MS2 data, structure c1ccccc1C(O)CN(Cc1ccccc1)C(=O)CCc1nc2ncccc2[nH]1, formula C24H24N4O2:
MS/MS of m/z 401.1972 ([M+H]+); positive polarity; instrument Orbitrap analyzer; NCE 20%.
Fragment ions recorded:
210.1281 100
174.0664 74
383.1875 22
228.1388 18
192.0770 11
202.0865 9
401.1976 9
264.1134 7
91.0545 6
